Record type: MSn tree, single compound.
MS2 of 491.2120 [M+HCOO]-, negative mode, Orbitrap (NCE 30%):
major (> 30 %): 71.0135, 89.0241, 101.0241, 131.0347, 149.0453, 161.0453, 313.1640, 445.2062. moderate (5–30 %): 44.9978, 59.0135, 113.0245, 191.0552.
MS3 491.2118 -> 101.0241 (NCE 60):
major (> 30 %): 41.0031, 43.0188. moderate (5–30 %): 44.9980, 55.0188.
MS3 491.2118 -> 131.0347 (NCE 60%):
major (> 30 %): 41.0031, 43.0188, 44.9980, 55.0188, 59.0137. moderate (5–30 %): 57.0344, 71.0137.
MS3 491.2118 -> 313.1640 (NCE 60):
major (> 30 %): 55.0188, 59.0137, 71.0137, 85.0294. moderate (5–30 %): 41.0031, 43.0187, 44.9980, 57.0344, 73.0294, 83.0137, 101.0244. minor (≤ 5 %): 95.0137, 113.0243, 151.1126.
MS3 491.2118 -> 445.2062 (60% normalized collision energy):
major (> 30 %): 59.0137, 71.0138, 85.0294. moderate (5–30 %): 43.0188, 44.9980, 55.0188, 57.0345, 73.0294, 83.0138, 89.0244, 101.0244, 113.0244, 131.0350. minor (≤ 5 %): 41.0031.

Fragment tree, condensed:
C22H35O12- -(C18H30O9)-> C4H5O3-
C22H35O12- -(C17H28O8)-> C5H7O4-
C22H35O12- -(C6H10O6)-> C16H25O6-
C22H35O12- -(CH2O2)-> C21H33O10-
1. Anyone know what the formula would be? C21H34O10
2. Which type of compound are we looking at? Terpene glycosides
3. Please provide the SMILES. CC1(C)C2CC=C(COC3OC(COC4OCC(O)C(O)C4O)C(O)C(O)C3O)C1C2
4. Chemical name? [(1S,5R)-6,6-Dimethylbicyclo[3.1.1]hept-2-en-2-yl]methyl 6-O-alpha-L-arabinopyranosyl-beta-D-glucopyranoside
5. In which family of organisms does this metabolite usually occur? Crassulaceae
